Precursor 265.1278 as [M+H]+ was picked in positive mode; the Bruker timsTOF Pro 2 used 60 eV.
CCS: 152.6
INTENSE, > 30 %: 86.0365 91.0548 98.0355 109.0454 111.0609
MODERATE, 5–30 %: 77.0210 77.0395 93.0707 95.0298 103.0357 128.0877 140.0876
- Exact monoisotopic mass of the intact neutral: 264.1198
- Report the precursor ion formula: C10H16F3N4O+
- Neutral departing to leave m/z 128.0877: C3H5F2N3O
- Candidate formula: C10H15F3N4O
- Give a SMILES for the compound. CC1(C)C(C(F)(F)F)CCN1Cc1nc(=O)[nH][nH]1
